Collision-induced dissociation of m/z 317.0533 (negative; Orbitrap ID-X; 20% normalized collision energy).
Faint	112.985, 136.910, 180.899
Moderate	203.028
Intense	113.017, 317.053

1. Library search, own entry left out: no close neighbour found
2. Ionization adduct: [M-H]-
3. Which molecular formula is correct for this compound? C14H14N4OS2
4. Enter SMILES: N(C(=O)CN(C)c1nc2ccccc2s1)c1nc(C)cs1
